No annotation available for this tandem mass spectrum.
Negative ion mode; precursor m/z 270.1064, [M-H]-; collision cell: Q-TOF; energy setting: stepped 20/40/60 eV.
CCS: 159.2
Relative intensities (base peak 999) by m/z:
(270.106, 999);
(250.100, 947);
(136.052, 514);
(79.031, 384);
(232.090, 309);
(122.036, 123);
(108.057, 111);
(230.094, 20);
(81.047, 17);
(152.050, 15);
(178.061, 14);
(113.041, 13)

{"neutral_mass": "271.1132", "precursor_ion": "C12H14F2N3O2-", "fragments": "250.100 C12H13FN3O2-; 232.090 C12H11FN3O-; 122.036 C5H4N3O-; 108.057 C5H6N3-", "neutral_losses": "FH (hydrogen fluoride) to 250.100", "formula": "C12H15F2N3O2", "rdbe": "6", "groups": "amide, alcohol", "smiles": "O=C(NCC1(O)CCC(F)(F)CC1)c1cnccn1"}
